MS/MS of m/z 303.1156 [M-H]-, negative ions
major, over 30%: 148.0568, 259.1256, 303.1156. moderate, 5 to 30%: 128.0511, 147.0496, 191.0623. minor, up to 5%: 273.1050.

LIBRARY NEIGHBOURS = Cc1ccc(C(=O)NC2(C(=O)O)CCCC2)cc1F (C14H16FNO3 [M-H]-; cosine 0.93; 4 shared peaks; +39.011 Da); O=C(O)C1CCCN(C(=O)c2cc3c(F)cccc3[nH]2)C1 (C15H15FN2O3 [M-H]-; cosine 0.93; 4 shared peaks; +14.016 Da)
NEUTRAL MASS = 304.1223
FORMULA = C16H17FN2O3
FRAGMENTS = 259.1256 C15H16FN2O-; 191.0623 C10H8FN2O-; 148.0568 C9H7FN-; 147.0496 C9H6FN-; 128.0511 C9H6N-
GROUPS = carboxylic acid, amide, benzene ring, indole, pyrrolidine, aryl fluoride
SMILES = Cc1ccc(F)c2[nH]c(C(=O)N3CCC(C)(C(=O)O)C3)cc12
NAME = 1-(7-fluoro-4-methyl-1H-indole-2-carbonyl)-3-methylpyrrolidine-3-carboxylic acid
INSTRUMENT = Bruker timsTOF Pro 2
COLLISION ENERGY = stepped 20/40/60 eV
CCS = 171.6
